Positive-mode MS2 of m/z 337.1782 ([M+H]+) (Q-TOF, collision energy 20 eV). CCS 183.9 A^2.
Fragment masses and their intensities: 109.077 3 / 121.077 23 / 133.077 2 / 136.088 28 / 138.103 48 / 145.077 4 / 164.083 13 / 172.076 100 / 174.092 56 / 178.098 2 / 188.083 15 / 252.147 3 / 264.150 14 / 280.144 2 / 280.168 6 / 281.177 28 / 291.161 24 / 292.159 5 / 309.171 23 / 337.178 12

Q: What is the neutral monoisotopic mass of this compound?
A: 336.1699
Q: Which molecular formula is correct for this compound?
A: C18H20N6O
Q: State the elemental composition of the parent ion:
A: C18H21N6O+
Q: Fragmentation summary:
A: 138.103 C7H12N3+, 136.088 C7H10N3+, 121.077 C7H9N2+
Q: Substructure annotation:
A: amide; benzene ring; pyrrolidine; pyrazole
Q: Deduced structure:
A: O=C(c1cn(-c2ccccc2CC)nn1)N1CCC(c2ccn[nH]2)C1
